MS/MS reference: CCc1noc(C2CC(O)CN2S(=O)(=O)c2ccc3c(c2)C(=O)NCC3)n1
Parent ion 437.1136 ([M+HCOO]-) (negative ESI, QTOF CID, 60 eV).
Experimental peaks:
119.0482	2
144.0456	10
146.0613	100
162.0564	14
198.0812	2
208.0077	10
210.0230	42
267.0449	9
284.1357	3
CCS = 276.6
